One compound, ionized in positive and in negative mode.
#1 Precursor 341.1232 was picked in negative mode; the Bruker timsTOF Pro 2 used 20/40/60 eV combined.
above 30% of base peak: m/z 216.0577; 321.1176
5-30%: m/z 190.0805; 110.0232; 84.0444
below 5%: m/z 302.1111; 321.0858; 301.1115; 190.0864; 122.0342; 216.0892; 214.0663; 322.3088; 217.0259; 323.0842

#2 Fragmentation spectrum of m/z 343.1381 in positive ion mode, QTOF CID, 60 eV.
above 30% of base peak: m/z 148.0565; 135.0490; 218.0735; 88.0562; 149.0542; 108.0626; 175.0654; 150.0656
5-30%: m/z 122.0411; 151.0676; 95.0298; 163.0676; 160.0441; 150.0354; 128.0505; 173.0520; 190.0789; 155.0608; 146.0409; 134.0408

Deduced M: 342.1305 from 341.1232 as [M-H]-, 342.1308 from 343.1381 as [M+H]+.
formula: C15H17F3N4O2
fragments: from the [M-H]- precursor, 321.1176 C15H15F2N4O2-, 301.1115 C15H14FN4O2-, 216.0577 C11H7FN3O-, 84.0444 C4H6NO-
smiles: Cc1cc(NC(=O)N(CCO)CC(F)F)nn1-c1cccc(F)c1
